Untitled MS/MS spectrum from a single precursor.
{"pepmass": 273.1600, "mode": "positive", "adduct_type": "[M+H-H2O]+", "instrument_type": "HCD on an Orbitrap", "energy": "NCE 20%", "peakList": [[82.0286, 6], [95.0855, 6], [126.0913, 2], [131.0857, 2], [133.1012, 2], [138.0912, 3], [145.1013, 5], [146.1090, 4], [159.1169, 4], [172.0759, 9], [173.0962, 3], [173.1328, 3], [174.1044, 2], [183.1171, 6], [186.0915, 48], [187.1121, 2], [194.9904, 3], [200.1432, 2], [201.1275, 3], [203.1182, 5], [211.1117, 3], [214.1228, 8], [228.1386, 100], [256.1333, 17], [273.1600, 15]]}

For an [M+H-H2O]+ ion, the uncharged species has mass 273.1600 + 17.0033 = 290.1633 Da.
At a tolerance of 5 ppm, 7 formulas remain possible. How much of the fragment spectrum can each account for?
C16H22N2O3 +0.8 ppm, 99%
C11H23ClN6O +3.8 ppm, 35%
C10H23N6O2P +4.4 ppm, 50%
The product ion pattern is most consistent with C16H22N2O3 (mass error +0.8 ppm, RDBE 7).
Explained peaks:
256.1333 C16H18NO2+, loss of ammonia (H3N)
228.1386 C15H18NO+, loss of formamide (or NH3 + CO) (CH3NO)
214.1228 C14H16NO+, loss of C2H5NO
186.0915 C12H12NO+, loss of C4H9NO
172.0759 C11H10NO+, loss of C5H11NO
Structural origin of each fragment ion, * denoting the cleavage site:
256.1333 *C(=O)C(C)(C)C(*)C(C)=CC=CC=CCc1cnco1
228.1386 *C(C(C)=CC=CC=CCc1cnco1)C(*)(C)C
186.0915 *C(*)C(C)=CC=CC=CCc1cnco1
172.0759 *C(C)=CC=CC=CCc1cnco1
Top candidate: Phthoxazolin, C16H22N2O3, SMILES CC(=CC=CC=CCc1cnco1)C(O)C(C)(C)C(N)=O
